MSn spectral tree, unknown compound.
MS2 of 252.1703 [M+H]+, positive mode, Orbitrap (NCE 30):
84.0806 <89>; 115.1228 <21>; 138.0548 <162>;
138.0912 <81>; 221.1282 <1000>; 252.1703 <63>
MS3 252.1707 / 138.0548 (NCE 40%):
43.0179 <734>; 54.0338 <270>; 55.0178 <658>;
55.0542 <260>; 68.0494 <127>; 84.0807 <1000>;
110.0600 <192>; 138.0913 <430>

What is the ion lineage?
C13H22N3O2+, minus C6H14N2 gives C7H8NO2+
{"formula": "C13H21N3O2", "smiles": "C(NC)C1CCCN1C(=O)CCc1cc(C)on1"}
